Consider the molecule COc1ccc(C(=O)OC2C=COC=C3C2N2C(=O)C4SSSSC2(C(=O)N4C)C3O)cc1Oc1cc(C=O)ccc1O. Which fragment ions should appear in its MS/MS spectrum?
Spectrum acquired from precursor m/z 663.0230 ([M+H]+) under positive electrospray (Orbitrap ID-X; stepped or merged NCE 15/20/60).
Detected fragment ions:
132.044 4
148.039 5
162.055 5
190.050 9
201.066 7 C11H9N2O2+
230.069 8
247.072 100 C12H11N2O4+
374.961 5
